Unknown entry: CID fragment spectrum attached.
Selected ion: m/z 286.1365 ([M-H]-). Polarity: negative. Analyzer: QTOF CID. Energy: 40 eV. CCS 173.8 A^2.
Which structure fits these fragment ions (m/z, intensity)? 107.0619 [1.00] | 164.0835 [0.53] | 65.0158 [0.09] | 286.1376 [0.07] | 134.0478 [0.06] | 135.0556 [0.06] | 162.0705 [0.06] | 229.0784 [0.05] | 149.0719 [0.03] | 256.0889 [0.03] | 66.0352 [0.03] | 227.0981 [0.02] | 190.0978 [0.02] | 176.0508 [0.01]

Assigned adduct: [M-H]-. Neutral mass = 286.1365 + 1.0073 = 287.1438 Da.
Against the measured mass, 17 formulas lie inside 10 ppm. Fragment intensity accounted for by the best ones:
C16H18FN3O +1.3 ppm, 99%
C13H19F2N3O2 -2.6 ppm, 97%
C11H21N5O2S +7.6 ppm, 100%
Fragment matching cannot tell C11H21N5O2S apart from C16H18FN3O; the correct formula is C16H18FN3O (+1.3 ppm, RDBE 9).
Peak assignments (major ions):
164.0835 C8H10N3O-, loss of C8H7F
162.0705 C10H9FN-, loss of C6H8N2O
135.0556 C7H7N2O-, loss of C9H10FN
134.0478 C7H6N2O-, loss of C9H11FN
107.0619 C6H7N2-, loss of C10H10FNO
Proposed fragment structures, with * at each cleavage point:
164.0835 *N(C)C(=O)c1cc(C2CC2)[nH]n1
135.0556 *C(=O)c1cc(C2CC2)[nH]n1
134.0478 *C(=O)c1cc(C2CC2)[nH]n1
107.0619 *c1cc(C2CC2)[nH]n1
Formula C16H18FN3O - structure c1(C2CC2)cc(C(=O)N(C)C(C)c2ccc(F)cc2)n[nH]1.
Note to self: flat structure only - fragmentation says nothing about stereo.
